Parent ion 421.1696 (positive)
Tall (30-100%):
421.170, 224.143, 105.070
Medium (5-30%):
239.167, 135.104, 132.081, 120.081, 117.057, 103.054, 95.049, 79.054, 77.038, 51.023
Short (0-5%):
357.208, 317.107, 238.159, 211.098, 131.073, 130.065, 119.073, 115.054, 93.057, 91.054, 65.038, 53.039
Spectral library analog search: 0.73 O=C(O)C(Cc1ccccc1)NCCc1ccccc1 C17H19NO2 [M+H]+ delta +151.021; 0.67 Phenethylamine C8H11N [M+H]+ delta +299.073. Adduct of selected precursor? [M+H]+. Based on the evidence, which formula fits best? C23H24N4O2S. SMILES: c1cc(S(=O)(=O)N(Cc2ccccc2C)c2ccc(C(C)C)cc2)c2nncn2c1. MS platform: Orbitrap ID-X, MSn scans merged into one pseudo-MS2. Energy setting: NCE 20/30/40/60 merged.
